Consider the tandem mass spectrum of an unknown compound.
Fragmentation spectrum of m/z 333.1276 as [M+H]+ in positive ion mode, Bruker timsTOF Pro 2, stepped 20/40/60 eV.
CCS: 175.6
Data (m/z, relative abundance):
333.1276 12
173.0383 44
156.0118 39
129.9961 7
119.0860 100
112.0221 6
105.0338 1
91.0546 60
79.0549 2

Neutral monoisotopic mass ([M+H]+): 333.1276 - 1.0073 = 332.1203 Da
The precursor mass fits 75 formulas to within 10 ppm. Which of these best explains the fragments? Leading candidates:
C14H21FN2O4S -0.9 ppm, 99%
C12H15F3N6O2 -1.6 ppm, 94%
C15H14F2N6O +1.8 ppm, 94%
C17H20N2O3S +2.6 ppm, 99%
Parsimony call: C17H20N2O3S (+2.6 ppm, RDBE 9) beats C14H21FN2O4S, which covers the fragments equally but needs more heteroatom kinds.
Explained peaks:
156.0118 C6H6NO2S+, loss of C11H15NO
129.9961 C4H4NO2S+, loss of C13H17NO
119.0860 C9H11+, loss of C8H10N2O3S
112.0221 C5H6NS+, loss of C12H15NO3
Explained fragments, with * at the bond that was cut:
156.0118 *C(C)c1ncc(C(=O)O)s1
129.9961 *c1ncc(C(=O)O)s1
119.0860 *C(C)(C)c1ccccc1
112.0221 *c1cnc(C(*)C)s1
The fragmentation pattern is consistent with CC(NC(=O)CC(C)(C)c1ccccc1)c1ncc(C(=O)O)s1, formula C17H20N2O3S.
